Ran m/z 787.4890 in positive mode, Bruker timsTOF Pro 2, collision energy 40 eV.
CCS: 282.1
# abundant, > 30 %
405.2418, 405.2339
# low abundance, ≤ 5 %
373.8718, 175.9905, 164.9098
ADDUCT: [2M+Na]+
FORMULA: C21H30N6O
